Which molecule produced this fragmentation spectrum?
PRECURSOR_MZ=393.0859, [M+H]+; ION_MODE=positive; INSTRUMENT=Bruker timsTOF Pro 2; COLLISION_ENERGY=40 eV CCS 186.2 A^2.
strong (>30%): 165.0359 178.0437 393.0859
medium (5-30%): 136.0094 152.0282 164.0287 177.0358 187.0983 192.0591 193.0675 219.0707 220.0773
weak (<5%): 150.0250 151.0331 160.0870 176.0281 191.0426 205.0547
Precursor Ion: C17H18FN4O2S2+
Formula: C17H17FN4O2S2
Rdbe: 11
Smiles: Cc1ccc(S(=O)(=O)N2CCN(c3ncnc4ccsc34)CC2)c(F)c1
